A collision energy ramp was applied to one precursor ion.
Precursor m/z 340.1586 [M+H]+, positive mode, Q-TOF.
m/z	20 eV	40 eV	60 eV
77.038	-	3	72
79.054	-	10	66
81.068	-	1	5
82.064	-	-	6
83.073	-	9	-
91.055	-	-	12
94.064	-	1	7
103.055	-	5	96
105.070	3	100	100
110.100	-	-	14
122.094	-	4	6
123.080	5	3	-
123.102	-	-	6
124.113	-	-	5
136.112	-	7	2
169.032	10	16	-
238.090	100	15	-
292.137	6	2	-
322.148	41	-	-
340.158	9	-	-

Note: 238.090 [C12H16NO2S+] is the top peak at low CE, replaced by 105.070 [C8H9+] once the energy is high.
1. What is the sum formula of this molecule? C17H25NO4S
2. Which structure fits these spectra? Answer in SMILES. CCc1cccc(S(=O)(=O)N2CCCC2C2COCCC2O)c1
3. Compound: 3-[1-(3-ethylbenzenesulfonyl)pyrrolidin-2-yl]oxan-4-ol
